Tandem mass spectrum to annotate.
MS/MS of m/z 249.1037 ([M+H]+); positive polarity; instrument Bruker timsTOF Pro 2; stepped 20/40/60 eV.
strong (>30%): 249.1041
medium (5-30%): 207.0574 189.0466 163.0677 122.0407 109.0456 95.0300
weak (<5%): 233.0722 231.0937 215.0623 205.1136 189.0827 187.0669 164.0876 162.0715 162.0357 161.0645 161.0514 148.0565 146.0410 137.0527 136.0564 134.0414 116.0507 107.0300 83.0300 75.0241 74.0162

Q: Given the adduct [M+H]+, what is the neutral mass? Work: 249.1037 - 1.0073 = 248.0964 Da.
My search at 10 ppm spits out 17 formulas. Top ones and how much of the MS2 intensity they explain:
C13H13FN2O2 +1.3 ppm, 98%
C6H10F2N8O +7.5 ppm, 94%
C8H16N4O3S +8.5 ppm, 72%
With C13H13FN2O2, the peak at m/z 205.1136 becomes C12H14FN2+; with C6H10F2N8O it stays unassigned.
Most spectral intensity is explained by C13H13FN2O2; it sits at +1.3 ppm with RDBE 8.
Taking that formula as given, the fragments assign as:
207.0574 C10H8FN2O2+, loss of propene (C3H6)
189.0466 C10H6FN2O+, loss of C3H8O
163.0677 C9H8FN2+, loss of C4H6O2
109.0456 C7H6F+, loss of C6H8N2O2; fluorobenzyl
95.0300 C6H4F+, loss of C7H10N2O2
Rough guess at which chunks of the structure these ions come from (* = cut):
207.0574 *c1c(C(=O)O)cnn1-c1ccc(F)cc1
189.0466 *C(=O)c1cnn(-c2ccc(F)cc2)c1*
163.0677 *c1cnn(-c2ccc(F)cc2)c1*
95.0300 *c1ccc(F)cc1
Taken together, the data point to Fc1ccc(-n2ncc(C(=O)O)c2C(C)C)cc1 (C13H13FN2O2).
